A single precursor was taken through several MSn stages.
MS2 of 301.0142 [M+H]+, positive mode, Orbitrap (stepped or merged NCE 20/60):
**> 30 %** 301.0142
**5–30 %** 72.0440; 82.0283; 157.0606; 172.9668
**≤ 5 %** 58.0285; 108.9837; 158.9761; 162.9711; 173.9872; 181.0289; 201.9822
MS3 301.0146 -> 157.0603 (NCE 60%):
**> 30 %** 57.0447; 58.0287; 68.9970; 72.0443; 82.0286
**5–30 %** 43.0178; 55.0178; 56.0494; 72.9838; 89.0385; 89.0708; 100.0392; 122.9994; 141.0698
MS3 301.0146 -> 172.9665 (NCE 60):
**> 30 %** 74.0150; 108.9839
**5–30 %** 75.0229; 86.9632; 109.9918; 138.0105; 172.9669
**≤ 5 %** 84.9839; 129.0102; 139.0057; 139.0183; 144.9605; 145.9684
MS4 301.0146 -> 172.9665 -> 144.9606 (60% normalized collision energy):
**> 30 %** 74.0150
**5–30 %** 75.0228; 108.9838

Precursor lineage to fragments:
C12H11Cl2N2O3+ -(C6H2Cl2)-> C6H9N2O3+
1. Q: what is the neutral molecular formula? C12H10Cl2N2O3
2. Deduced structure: Cn1c(Oc2ccc(Cl)c(Cl)c2)cc(=O)n(C)c1=O
